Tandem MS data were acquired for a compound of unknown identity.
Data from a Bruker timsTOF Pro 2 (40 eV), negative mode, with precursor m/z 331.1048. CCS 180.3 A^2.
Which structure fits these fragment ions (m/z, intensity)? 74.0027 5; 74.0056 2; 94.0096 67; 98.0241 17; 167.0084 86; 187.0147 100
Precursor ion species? [M-H]-. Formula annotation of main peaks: 187.0147 C7H5F2N2S-; 167.0084 C7H4FN2S-; 98.0241 C4H4NO2-. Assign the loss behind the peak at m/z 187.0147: C6H12N2O2. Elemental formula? C13H18F2N4O2S. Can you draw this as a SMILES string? CN(C)CC(CO)NC(=O)c1cc2c(C(F)F)nn(C)c2s1.
